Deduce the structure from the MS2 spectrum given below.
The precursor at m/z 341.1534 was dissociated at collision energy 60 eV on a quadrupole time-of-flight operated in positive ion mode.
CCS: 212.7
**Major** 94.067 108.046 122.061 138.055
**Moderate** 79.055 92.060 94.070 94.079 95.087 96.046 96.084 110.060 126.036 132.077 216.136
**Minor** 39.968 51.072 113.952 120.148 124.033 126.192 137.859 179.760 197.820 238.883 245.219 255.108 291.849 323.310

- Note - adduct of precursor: [M+H]+
- Provide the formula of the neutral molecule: C16H24N2O4S
- Structure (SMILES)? CC(=O)N1CC2(C1)C(C(=O)NC1CC3(CCC3)C1)CCS2(=O)=O
